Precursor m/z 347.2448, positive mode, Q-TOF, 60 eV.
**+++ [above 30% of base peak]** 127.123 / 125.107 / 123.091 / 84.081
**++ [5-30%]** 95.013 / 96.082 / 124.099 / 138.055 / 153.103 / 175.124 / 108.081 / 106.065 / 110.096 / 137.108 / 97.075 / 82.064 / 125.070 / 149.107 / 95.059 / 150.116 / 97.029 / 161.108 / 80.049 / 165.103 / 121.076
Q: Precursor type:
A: [M+H]+
Q: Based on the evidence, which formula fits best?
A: C19H30N4O2
Q: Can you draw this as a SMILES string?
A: O=C(C1CC1C(=O)N1CCN2CCCC2C1)N1CCN2CCCC2C1
